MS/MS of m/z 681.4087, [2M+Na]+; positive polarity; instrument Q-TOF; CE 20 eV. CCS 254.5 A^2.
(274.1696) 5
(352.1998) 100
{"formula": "C19H27N3O2", "rdbe": "8"}
